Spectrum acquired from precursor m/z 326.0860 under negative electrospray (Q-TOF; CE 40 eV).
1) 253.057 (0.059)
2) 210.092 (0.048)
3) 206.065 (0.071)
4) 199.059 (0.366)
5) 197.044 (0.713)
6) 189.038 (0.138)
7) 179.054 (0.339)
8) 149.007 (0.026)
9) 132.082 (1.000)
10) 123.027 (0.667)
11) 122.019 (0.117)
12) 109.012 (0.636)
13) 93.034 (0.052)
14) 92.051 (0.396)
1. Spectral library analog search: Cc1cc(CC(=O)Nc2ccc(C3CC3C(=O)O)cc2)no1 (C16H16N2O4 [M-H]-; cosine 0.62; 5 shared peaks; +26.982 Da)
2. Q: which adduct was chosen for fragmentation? [M-H]-
3. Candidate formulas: C11H17N7OS2 (-1.0 ppm), C18H17NO3S (+1.1 ppm), C6H17F4N7S2 (+3.0 ppm), C8H18FN7O2S2 (-4.5 ppm); 62 CHNOPSFCl formulas within 10 ppm
4. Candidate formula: C18H17NO3S
5. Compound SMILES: Cc1ccc(C(=O)N2CC(C(=O)O)C2)c(Sc2ccccc2)c1
